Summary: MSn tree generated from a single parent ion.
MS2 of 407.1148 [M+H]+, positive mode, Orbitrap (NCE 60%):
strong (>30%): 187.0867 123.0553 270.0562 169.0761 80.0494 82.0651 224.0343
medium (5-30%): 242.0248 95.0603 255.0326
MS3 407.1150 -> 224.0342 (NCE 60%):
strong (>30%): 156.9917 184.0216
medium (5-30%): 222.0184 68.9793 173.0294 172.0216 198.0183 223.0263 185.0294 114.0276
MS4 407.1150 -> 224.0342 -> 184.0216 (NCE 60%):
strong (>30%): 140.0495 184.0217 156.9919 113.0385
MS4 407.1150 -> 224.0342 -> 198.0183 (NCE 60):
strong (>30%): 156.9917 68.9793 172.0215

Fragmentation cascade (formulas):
C19H18F3N4OS+ -(C8H10FN3O)-> C11H8F2NS+ -(F2H2)-> C11H6NS+
C19H18F3N4OS+ -(C8H10FN3O)-> C11H8F2NS+ -(C2H2)-> C9H6F2NS+
{"formula": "C19H17F3N4OS", "smiles": "NC(=O)c1cnccc1N1CCC(c2nc3cc(C(F)(F)F)ccc3s2)CC1"}
